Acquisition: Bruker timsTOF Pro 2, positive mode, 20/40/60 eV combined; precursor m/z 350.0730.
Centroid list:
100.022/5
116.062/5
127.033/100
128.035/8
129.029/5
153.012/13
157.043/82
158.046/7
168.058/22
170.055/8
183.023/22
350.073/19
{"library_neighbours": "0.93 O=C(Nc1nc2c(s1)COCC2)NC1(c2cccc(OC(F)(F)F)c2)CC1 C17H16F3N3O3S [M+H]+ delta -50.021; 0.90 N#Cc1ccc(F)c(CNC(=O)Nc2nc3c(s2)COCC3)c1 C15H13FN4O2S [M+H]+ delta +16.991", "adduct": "[M+H]+", "neutral_mass": "349.0652", "formula": "C16H16ClN3O2S", "rdbe": "10", "smiles": "O=C(Nc1nc2c(s1)COCC2)NC1(c2cccc(Cl)c2)CC1"}
